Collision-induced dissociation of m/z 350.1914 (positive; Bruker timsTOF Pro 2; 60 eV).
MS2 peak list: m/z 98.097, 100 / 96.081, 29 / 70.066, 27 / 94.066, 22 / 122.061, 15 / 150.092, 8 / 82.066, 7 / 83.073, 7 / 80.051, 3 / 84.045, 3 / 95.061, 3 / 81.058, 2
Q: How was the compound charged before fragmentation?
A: [M+H]+
Q: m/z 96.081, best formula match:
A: C6H10N+
Q: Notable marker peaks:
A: 70.066 = pyrrolinium (proline/pyrrolidine immonium)
Q: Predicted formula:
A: C15H28FN3O3S
Q: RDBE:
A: 3
Q: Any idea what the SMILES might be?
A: O=S(=O)(CC(C)(C)CF)NC1CC(=O)N(C2CCN(C)CC2)C1
Q: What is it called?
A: 3-fluoro-2,2-dimethyl-N-[1-(1-methylpiperidin-4-yl)-5-oxopyrrolidin-3-yl]propane-1-sulfonamide
